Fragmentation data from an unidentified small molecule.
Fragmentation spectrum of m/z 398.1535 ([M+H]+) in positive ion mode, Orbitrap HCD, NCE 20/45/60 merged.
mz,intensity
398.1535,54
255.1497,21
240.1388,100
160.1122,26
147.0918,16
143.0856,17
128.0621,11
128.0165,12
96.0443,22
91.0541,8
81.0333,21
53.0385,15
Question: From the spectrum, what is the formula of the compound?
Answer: C21H23N3O3S
Question: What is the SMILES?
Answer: c1(C2CCCN2S(=O)(=O)c2ccccn2)nc(-c2ccccc2)c(C(C)C)o1
